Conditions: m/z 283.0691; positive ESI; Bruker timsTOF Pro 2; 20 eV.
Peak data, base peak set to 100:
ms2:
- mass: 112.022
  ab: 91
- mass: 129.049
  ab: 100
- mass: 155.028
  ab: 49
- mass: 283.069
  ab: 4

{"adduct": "[M+H]+", "candidate_formulas": "C11H14N4OS2 (+3.3 ppm), C11H14F3O3P (-5.1 ppm), C12H15N2O2PS (+9.4 ppm); 46 CHNOPSFCl formulas within 10 ppm", "formula": "C11H14N4OS2", "fragments": "155.028 C6H7N2OS+, 129.049 C5H9N2S+, 112.022 C5H6NS+", "rdbe": "7", "groups": "urea, thiazole", "smiles": "Cc1nc(CNC(=O)NCc2csc(C)n2)cs1"}
